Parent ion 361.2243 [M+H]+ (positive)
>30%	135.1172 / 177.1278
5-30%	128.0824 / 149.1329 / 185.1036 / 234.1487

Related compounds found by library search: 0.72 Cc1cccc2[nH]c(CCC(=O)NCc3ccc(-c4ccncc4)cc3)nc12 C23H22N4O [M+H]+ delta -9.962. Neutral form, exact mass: 360.2161. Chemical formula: C19H28N4O3. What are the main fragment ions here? 177.1278 C12H17O+, 135.1172 C10H15+, 128.0824 C5H10N3O+. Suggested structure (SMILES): O=C(CC12CC3CC(CC(C3)C1)C2)NCC(=O)NC(C)c1nc(C)no1. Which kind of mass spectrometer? Bruker timsTOF Pro 2. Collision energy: 40 eV. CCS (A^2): 185.9.
